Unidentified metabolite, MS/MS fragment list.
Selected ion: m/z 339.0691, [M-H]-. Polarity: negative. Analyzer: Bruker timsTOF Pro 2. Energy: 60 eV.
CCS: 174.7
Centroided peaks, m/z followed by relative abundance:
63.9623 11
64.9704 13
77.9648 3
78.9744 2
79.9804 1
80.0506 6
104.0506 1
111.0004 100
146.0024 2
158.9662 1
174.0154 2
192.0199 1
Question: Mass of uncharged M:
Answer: 340.0761
Question: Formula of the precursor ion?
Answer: C14H16ClN4O2S-
Question: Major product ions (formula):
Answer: 111.0004 C6H4Cl-; 64.9704 HO2S-; 63.9623 O2S-
Question: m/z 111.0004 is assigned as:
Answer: C6H4Cl-
Question: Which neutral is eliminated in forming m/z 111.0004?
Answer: C8H12N4O2S
Question: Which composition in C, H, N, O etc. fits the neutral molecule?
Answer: C14H17ClN4O2S
Question: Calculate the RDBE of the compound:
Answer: 8
Question: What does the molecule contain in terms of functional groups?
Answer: sulfonamide; benzene ring; aryl chloride
Question: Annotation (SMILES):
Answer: c1cc(Cl)ccc1C(NS(=O)(=O)c1cnnn1C)C1CC1C
